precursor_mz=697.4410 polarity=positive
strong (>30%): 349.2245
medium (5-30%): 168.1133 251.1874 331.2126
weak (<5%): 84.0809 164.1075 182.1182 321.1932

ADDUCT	[2M+H]+
FORMULA	C18H28N4O3
FRAGMENTS	349.2245 C18H29N4O3+, 331.2126 C18H27N4O2+, 251.1874 C13H23N4O+
GROUPS	amide; alcohol; piperidine
SMILES	CC(C)N(C)c1cnn(C2CCCN(C(=O)C3(O)CCC3)C2)c(=O)c1
INSTRUMENT	Bruker timsTOF Pro 2
COLLISION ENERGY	stepped 20/40/60 eV
CCS	268.5
